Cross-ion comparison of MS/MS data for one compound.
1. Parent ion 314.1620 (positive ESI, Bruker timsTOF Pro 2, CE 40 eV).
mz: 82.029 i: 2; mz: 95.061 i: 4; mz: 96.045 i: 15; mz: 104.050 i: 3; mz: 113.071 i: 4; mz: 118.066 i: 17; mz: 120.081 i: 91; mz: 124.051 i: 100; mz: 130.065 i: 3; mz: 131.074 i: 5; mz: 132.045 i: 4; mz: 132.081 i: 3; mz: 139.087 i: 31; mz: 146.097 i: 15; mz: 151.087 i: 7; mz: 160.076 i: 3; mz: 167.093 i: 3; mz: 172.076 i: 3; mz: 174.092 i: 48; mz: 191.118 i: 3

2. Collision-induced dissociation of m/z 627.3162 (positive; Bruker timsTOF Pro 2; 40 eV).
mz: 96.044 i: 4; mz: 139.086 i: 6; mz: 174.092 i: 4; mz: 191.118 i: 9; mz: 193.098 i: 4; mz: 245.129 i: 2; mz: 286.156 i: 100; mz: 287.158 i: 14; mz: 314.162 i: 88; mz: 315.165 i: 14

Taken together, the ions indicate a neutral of 313.1547 from 314.1620 as [M+H]+; 313.1545 from 627.3162 as [2M+H]+.
Formula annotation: C16H19N5O2. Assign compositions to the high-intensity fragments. from the [M+H]+ precursor, 174.092 C11H12NO+; 139.087 C7H11N2O+; 124.051 C5H6N3O+; 120.081 C8H10N+; 118.066 C8H8N+. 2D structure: CC1CC(NC(=O)Cc2cnnn2C)C(=O)N1c1ccccc1. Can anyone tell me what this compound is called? 2-(1-methyl-1H-1,2,3-triazol-5-yl)-N-(5-methyl-2-oxo-1-phenylpyrrolidin-3-yl)acetamide.
